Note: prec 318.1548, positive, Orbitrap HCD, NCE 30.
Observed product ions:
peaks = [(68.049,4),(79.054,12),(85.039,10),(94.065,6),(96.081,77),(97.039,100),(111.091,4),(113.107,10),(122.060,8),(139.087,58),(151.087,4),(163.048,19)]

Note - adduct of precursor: [M+H]+
Formulas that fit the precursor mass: C9H20N9O2P (-0.7 ppm), C15H22ClF2N3 (+1.6 ppm), C8H24FN7OS2 (+2.3 ppm), C13H18F3N5O (+3.7 ppm); 17 CHNOPSFCl formulas within 5 ppm
Best-fit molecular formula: C13H18F3N5O
Precursor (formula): C13H19F3N5O+
Fragment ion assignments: 139.087 C7H11N2O+, 97.039 C4H5N2O+, 96.081 C6H10N+
SMILES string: NC12CCC1CN(C(=O)NCc1cc(C(F)(F)F)nn1C)C2
